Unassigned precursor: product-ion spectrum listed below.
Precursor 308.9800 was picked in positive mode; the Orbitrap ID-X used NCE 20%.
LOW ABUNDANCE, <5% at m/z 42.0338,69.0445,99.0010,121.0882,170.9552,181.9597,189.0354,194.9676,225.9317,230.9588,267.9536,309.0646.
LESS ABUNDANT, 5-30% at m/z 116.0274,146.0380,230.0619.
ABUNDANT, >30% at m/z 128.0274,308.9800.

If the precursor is [M+H]+, then M = 308.9800 - 1.0073 = 307.9727 Da.
Allowing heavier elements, C11H9BrN4S fits at -1.3 ppm (RDBE 9).
Formulas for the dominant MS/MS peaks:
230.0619 C11H10N4S+, loss of a bromine radical (Br)
128.0274 C4H6N3S+, loss of C7H4BrN
116.0274 C3H6N3S+, loss of C8H4BrN
Everything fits Cc1nnc2n1N=C(c1ccc(Br)cc1)CS2, a C11H9BrN4S molecule.
Which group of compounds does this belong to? Aryl thioethers
